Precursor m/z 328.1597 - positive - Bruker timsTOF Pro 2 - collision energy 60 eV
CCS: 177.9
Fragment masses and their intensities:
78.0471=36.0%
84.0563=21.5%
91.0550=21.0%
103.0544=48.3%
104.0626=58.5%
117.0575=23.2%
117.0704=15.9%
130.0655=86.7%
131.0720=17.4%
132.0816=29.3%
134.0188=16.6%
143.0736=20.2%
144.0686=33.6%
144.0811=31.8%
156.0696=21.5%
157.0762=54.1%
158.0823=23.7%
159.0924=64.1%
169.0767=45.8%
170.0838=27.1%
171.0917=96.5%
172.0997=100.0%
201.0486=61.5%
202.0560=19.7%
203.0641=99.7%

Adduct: [M+H]+
Neutral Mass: 327.1518
Precursor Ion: C17H22N5S+
Fragments: 203.0641 C11H11N2S+; 201.0486 C11H9N2S+; 172.0997 C11H12N2+; 171.0917 C11H11N2+; 159.0924 C10H11N2+; 157.0762 C10H9N2+; 104.0626 C8H8+; 103.0544 C8H7+
Formula: C17H21N5S
Rdbe: 10
Groups: thioether, benzene ring, imidazole
Smiles: Cc1cc(-n2ccnc2)ccc1CSc1nnc(C)n1C(C)C
